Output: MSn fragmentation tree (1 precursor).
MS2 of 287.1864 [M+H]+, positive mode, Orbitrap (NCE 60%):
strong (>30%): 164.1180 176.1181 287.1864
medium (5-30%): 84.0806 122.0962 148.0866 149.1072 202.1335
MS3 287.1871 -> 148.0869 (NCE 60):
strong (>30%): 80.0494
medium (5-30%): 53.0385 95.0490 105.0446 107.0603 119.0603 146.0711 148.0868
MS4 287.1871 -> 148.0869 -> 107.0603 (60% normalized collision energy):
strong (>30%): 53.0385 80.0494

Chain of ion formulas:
C16H23N4O+ -(C8H13NO)-> C8H10N3+ -(C2H3N)-> C6H7N2+
1. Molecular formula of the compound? C16H22N4O
2. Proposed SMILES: O=C1CC2(CCN(c3ncnc4c3CCCCC4)C2)CN1
